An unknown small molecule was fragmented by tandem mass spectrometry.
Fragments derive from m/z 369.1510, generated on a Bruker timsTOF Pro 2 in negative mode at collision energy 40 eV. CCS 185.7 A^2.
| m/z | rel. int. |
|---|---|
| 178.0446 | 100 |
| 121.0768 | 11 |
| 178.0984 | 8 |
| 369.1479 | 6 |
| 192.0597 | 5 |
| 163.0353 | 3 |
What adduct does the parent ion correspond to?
[M-H]-
Neutral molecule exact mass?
370.1576
What's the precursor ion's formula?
C18H21N6OS-
Peak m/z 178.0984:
C9H12N3O-
Anyone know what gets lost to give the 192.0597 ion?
C9H11N3O
Composition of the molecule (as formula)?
C18H22N6OS
Give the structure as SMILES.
O=C1CC(CNc2nc(CC)nc3sccc23)C(c2cnn(C)c2)N1C
